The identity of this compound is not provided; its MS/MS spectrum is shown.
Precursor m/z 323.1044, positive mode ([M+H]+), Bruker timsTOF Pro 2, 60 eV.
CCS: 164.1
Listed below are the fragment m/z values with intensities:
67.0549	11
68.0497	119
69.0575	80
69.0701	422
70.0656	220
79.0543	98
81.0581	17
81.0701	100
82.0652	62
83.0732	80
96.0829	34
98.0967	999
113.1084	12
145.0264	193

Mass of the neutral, [M+H]+ basis: 323.1044 - 1.0073 = 322.0971 Da
formula_candidates=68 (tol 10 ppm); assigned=C13H17F3N2O2S; error=+2.6 ppm; rdbe=5
Identify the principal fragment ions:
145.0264 C7H4F3+, loss of C6H14N2O2S
98.0967 C6H12N+, loss of C7H6F3NO2S
81.0701 C6H9+, loss of C7H9F3N2O2S
79.0543 C6H7+, loss of C7H11F3N2O2S
70.0656 C4H8N+, loss of C9H10F3NO2S
69.0701 C5H9+, loss of C8H9F3N2O2S
68.0497 C4H6N+, loss of C9H12F3NO2S
Spectrum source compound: c1(C(F)(F)F)ccccc1S(=O)(=O)NC1CNCCC1C, C13H17F3N2O2S.
Some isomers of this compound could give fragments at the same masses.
